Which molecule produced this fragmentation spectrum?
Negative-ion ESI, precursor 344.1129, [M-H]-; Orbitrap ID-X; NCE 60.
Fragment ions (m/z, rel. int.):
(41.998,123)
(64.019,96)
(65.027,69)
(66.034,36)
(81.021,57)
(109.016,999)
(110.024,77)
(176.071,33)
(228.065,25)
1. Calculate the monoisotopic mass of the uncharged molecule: 345.1212
2. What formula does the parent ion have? C18H18NO6-
3. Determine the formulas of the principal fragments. 110.024 C5H4NO2-; 109.016 C5H3NO2-; 65.027 C4H3N-; 64.019 C4H2N-; 41.998 CNO-
4. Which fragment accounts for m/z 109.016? C5H3NO2-
5. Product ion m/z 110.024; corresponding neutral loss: C13H14O4
6. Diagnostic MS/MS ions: 41.998 = cyanate
7. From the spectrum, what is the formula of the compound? C18H19NO6
8. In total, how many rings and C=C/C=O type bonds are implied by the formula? 10
9. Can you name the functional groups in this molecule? carboxylic acid, amide, benzene ring, furan
10. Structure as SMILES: c1(OCC)cc2c(cc1CNC(=O)c1ccc(C(=O)O)o1)OC(C)C2
